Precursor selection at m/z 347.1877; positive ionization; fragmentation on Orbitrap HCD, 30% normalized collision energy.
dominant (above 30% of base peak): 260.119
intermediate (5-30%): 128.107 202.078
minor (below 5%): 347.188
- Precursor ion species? [M+H]+
- Deduce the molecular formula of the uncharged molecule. C18H23FN4O2
- Assigned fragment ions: 260.119 C14H15FN3O+, 202.078 C11H9FN3+, 128.107 C7H14NO+
- Propose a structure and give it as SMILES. Cc1nc2cc(F)cc(C(=O)NC(C)CN3CCOCC3)c2nc1C
